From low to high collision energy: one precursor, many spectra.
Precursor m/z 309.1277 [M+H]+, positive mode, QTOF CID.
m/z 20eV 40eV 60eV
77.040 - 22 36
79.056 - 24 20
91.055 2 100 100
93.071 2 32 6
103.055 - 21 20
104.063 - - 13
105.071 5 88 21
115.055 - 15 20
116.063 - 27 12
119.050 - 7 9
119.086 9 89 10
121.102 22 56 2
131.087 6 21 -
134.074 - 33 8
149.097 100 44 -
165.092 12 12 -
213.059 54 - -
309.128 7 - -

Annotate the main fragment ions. 213.059 C10H13O3S+; 149.097 C10H13O+; 134.074 C9H10O+; 131.087 C10H11+; 121.102 C9H13+; 119.086 C9H11+; 116.063 C9H8+; 115.055 C9H7+
Give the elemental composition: C15H20N2O3S
Which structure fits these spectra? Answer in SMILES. COc1c(C)cc(S(=O)(=O)n2nc(C)cc2C)c(C)c1C
Proper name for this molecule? 1-(4-methoxy-2,3,5-trimethylbenzenesulfonyl)-3,5-dimethyl-1H-pyrazole
